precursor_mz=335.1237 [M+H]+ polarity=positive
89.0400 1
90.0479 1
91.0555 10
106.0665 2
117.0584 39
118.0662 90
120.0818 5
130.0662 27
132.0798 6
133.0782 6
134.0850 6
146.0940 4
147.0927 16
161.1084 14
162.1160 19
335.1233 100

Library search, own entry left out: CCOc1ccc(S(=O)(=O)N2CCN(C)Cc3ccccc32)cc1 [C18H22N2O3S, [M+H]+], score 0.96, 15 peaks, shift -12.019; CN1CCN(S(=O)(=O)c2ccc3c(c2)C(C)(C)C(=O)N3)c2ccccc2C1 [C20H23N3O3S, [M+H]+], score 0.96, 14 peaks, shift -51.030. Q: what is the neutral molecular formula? C17H19FN2O2S. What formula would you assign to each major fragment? 132.0798 C9H10N+. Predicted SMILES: Cc1c(F)cccc1S(=O)(=O)N1CCN(C)Cc2ccccc21. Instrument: Bruker timsTOF Pro 2. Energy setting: 20/40/60 eV combined.
